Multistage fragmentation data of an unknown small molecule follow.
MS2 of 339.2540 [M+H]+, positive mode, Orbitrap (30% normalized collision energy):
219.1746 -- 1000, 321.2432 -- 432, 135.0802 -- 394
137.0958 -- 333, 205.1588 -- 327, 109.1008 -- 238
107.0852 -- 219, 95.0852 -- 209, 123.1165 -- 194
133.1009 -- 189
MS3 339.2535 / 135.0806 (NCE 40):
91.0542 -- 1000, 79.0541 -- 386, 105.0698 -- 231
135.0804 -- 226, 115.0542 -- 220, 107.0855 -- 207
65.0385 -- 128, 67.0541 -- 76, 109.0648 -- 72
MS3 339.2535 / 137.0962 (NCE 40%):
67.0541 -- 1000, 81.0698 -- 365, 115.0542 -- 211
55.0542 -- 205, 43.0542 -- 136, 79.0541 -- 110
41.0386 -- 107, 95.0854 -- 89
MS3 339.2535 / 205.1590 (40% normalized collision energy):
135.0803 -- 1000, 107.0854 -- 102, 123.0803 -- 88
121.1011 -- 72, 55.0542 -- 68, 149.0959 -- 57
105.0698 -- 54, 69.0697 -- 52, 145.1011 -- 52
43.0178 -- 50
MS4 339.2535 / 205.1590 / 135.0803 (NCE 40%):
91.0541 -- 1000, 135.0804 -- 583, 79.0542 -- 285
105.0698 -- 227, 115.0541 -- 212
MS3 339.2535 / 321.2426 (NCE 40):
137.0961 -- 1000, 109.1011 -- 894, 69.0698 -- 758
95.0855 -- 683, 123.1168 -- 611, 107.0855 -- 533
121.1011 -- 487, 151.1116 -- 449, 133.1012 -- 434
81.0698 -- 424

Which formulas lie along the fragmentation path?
C20H35O4+, minus C11H24O3 gives C9H11O+
C20H35O4+, minus C11H22O3 gives C9H13O+
C20H35O4+, minus C6H14O3 gives C14H21O+, minus C5H10 gives C9H11O+
C20H35O4+, minus H2O gives C20H33O3+
{"formula": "C20H34O4", "smiles": "CC1=CC(=O)C2C(C)(C)CCCC2(C)C1CCC(C)(O)C(O)CO"}
